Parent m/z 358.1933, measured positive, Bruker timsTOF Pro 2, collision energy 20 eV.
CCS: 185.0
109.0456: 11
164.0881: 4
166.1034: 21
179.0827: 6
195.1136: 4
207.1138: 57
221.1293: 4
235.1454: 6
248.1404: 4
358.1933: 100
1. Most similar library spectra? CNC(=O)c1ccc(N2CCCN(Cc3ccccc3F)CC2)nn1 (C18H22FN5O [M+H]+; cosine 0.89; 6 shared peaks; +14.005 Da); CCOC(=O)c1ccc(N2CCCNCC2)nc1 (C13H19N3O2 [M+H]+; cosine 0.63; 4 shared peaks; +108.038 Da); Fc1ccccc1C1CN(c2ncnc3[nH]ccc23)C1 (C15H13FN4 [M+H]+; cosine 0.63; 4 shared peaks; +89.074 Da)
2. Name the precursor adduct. [M+H]+
3. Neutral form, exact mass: 357.1853
4. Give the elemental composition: C20H24FN3O2
5. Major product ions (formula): 235.1454 C13H19N2O2+, 221.1293 C12H17N2O2+, 207.1138 C11H15N2O2+, 195.1136 C10H15N2O2+, 179.0827 C9H11N2O2+, 166.1034 C10H13FN+, 164.0881 C10H11FN+, 109.0456 C7H6F+
6. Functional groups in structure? ester, tertiary amine, benzene ring, pyridine, aryl fluoride
7. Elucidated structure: CCOC(=O)c1ccc(N2CCCN(Cc3ccc(F)cc3)CC2)nc1
